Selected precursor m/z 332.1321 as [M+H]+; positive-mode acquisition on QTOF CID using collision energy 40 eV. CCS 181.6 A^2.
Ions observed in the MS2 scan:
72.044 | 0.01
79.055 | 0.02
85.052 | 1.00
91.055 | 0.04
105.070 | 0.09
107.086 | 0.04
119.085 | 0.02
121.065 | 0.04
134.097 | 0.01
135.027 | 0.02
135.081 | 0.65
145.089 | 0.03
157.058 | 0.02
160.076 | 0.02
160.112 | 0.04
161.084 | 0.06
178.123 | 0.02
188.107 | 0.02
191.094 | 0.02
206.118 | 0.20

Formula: C18H21NO3S
Tentative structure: Cc1ccc(C)c(OCC(=O)NCCS(=O)c2ccccc2)c1
